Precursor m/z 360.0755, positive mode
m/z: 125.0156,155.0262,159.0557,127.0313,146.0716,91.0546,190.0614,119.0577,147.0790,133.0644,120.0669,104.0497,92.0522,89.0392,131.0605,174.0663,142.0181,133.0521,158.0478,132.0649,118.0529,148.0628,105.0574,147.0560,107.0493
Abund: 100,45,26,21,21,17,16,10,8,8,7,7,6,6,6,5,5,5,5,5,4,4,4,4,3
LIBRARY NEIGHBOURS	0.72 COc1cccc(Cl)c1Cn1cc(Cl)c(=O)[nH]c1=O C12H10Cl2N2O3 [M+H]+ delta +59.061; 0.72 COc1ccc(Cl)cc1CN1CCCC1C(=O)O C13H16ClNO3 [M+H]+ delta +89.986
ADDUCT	[M+H]+
NEUTRAL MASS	359.0673
CANDIDATE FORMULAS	C13H7F2N9O2 (-2.4 ppm), C17H14ClN3O4 (+2.6 ppm), C21H14NO3P (-8.1 ppm), C10H19ClN3O7P (+9.2 ppm); 120 CHNOPSFCl formulas within 10 ppm
FORMULA	C17H14ClN3O4
FRAGMENTS	155.0262 C8H8ClO+; 127.0313 C7H8Cl+; 125.0156 C7H6Cl+
SMILES	Cc1c(Cl)cccc1OCC(=O)Nc1cccc(-c2noc(=O)[nH]2)c1
NAME	2-(3-chloro-2-methylphenoxy)-N-[3-(5-oxo-4,5-dihydro-1,2,4-oxadiazol-3-yl)phenyl]acetamide
INSTRUMENT	Bruker timsTOF Pro 2
COLLISION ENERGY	40 eV
CCS	208.2
